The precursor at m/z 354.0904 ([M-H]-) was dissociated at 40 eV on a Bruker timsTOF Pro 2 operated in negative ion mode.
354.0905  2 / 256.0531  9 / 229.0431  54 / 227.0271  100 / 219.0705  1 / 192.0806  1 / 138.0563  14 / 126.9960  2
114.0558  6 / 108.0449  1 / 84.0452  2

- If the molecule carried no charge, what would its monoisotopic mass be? 355.0975
- Formula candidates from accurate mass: C20H18ClNO3 (+0.4 ppm), C13H14F5N3O3 (+6.0 ppm), C18H17ClF3NO (+7.3 ppm); 98 CHNOPSFCl formulas within 10 ppm
- What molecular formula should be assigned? C20H18ClNO3
- Determine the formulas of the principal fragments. 256.0531 C15H11ClNO-; 229.0431 C14H10ClO-; 227.0271 C14H8ClO-
- Which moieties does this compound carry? amide; benzene ring; furan; aryl chloride
- Structure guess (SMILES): O=C(NCc1oc2ccc(Cl)cc2c1-c1ccccc1)C1CCOC1
